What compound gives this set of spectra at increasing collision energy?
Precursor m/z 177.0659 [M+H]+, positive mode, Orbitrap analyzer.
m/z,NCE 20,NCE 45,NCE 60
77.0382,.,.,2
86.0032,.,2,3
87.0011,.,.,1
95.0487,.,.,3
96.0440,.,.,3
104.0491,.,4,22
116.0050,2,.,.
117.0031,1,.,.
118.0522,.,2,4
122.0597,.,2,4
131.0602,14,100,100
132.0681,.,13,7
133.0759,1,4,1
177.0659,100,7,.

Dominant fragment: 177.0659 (C9H9N2O2+) at low energy, 131.0602 (C8H7N2+) at high energy.
Question: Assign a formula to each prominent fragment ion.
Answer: 132.0681 C8H8N2+, 131.0602 C8H7N2+
Question: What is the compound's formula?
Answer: C9H8N2O2
Question: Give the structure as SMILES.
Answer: OC(=O)Cc1c[nH]c2ncccc12
